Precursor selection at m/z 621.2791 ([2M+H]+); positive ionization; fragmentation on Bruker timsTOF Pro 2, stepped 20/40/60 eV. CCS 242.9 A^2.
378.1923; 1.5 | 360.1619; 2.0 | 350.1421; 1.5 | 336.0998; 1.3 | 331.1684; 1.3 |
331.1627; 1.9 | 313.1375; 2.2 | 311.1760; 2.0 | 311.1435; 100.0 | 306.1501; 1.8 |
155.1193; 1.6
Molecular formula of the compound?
C15H22N2O3S
Which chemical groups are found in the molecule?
tertiary amine, sulfonamide, benzene ring, piperidine, morpholine
Structure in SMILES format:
Cc1ccccc1S(=O)(=O)N1CCOC2CCN(C)CC21
